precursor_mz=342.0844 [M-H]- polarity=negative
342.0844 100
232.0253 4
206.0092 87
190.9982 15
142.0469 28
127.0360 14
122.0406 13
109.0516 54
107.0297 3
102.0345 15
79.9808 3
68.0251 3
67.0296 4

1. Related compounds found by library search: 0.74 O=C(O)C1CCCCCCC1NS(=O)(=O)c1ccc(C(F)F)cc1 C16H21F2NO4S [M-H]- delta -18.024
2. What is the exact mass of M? 343.0915
3. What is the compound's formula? C13H15F2N5O2S
4. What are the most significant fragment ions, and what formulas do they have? 232.0253 C9H8F2NO2S-, 206.0092 C7H6F2NO2S-, 190.9982 C7H5F2O2S-, 127.0360 C7H5F2-, 109.0516 C4H5N4-
5. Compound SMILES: O=S(=O)(c1cccc(C(F)F)c1)N1CCN(c2ncn[nH]2)CC1
6. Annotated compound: 1-[3-(difluoromethyl)benzenesulfonyl]-4-(1H-1,2,4-triazol-3-yl)piperazine
7. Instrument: Orbitrap ID-X
8. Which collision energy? NCE 20/30/45/60 merged
